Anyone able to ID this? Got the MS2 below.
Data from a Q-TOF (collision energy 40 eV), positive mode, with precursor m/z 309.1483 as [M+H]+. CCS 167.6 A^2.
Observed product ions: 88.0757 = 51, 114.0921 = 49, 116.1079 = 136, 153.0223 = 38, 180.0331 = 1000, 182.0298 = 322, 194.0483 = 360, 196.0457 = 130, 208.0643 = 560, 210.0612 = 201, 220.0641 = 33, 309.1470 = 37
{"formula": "C15H21ClN4O", "smiles": "Cc1c(Cl)cnc(N2CCCN(C(C)CO)CC2)c1C#N"}
